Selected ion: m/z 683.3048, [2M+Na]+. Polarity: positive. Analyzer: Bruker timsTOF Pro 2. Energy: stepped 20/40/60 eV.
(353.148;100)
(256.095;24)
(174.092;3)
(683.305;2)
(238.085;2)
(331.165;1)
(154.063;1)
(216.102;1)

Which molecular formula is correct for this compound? C18H22N2O4
Assign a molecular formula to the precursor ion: C36H44N4NaO8+
Annotated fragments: 353.148 C18H22N2NaO4+; 256.095 C13H15NNaO3+; 174.092 C11H12NO+
Groups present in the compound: carboxylic acid, amide, benzene ring
Tentative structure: CC(=O)N1CCc2ccccc2C1CC(=O)N(CC(=O)O)C1CC1
State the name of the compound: 2-[2-(2-acetyl-1,2,3,4-tetrahydroisoquinolin-1-yl)-N-cyclopropylacetamido]acetic acid
